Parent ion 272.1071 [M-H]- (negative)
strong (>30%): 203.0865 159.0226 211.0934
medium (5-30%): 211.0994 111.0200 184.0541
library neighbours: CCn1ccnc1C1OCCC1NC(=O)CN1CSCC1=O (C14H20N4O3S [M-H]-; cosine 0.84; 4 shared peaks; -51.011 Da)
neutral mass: 273.1147
candidate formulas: C9H21F2N3S2 (-0.4 ppm), C14H15F4N (+1.2 ppm), C11H19N3O3S (-1.2 ppm), C8H18ClF2N5O (-8.9 ppm); 24 CHNOPSFCl formulas within 10 ppm
formula: C11H19N3O3S
precursor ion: C11H18N3O3S-
fragments: 184.0541 C7H10N3OS-, 159.0226 C5H7N2O2S-, 111.0200 C4H3N2O2-
smiles: CC(C)C(=O)NCCNC(=O)CN1CSCC1=O
name: 2-methyl-N-{2-[2-(4-oxo-1,3-thiazolidin-3-yl)acetamido]ethyl}propanamide
instrument: Bruker timsTOF Pro 2
collision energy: 20 eV
ccs: 165.2
